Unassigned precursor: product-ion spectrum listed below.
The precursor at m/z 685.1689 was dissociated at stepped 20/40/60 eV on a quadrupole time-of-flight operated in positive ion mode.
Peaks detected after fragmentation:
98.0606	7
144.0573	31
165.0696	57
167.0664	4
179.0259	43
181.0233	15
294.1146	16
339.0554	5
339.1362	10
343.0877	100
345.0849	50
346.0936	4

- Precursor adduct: [2M+H]+
- Monoisotopic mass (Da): 342.0805
- What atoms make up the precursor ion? C30H39Cl2N4O6S2+
- Which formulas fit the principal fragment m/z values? 343.0877 C15H20ClN2O3S+, 179.0259 C10H8ClO+, 98.0606 C5H8NO+
- What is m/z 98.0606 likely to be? C5H8NO+
- Assigned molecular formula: C15H19ClN2O3S
- Anyone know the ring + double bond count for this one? 7
- Predicted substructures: amide; sulfonamide; benzene ring; pyrrolidine; aryl chloride
- Structure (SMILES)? CS(=O)(=O)NC1CCN(C(=O)C2CC2c2ccc(Cl)cc2)C1
